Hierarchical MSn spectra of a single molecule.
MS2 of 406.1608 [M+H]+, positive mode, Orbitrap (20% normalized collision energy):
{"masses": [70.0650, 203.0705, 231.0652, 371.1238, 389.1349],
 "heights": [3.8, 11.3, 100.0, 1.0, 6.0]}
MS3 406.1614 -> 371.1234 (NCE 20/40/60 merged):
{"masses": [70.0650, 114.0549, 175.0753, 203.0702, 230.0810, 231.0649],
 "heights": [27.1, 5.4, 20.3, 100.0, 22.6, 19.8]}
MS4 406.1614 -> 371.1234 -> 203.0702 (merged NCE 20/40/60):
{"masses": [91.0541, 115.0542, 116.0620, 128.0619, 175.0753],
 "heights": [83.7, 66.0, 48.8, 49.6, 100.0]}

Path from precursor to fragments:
C19H24N3O7+ -(H5NO)-> C19H19N2O6+ -(C7H8N2O3)-> C12H11O3+
Empirical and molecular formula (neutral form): C19H23N3O7. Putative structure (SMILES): Cc1cc(O)c2c(C)c(CC(=O)NC(CCCNC(N)=O)C(=O)O)c(=O)oc2c1. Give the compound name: EiM07-28518.
